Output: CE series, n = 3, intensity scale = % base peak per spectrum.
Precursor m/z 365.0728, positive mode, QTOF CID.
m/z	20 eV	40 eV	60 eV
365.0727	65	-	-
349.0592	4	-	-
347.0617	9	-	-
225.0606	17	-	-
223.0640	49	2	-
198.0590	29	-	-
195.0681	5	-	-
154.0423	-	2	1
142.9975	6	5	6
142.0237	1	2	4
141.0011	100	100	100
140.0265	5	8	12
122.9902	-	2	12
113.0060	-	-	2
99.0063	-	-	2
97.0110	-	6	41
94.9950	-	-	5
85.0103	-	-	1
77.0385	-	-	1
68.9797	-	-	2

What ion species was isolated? [M+H]+. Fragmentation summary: 223.0640 C11H12ClN2O+, 198.0590 C9H12NO2S+, 141.0011 C6H5O2S+, 140.0265 C7H7ClN+, 122.9902 C6H3OS+, 97.0110 C5H5S+. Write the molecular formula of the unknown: C17H17ClN2O3S. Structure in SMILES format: CN(Cc1csc(C(=O)O)c1)C1CCN(c2ccccc2Cl)C1=O.
